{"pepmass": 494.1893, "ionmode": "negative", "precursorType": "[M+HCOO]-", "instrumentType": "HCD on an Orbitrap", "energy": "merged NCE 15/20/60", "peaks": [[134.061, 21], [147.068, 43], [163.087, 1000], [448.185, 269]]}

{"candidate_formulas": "C17H27F3N7O2P (-1.1 ppm), C21H25F6N3O (+2.0 ppm), C23H26F3N3O3 (-3.4 ppm), C18H33Cl2N7S (+3.5 ppm), C17H33F2NO8S (+3.6 ppm); 87 CHNOPSFCl formulas within 5 ppm", "formula": "C23H26F3N3O3", "fragments": "448.185 C23H25F3N3O3-; 163.087 C9H11N2O-; 147.068 C9H9NO-", "neutral_losses": "CH2O2 (formic acid from the adduct) to 448.185", "smiles": "O=C(NCc1cc2c([nH]c1=O)CCC2)NC(c1cccc(C(F)(F)F)c1)C1CCOCC1"}
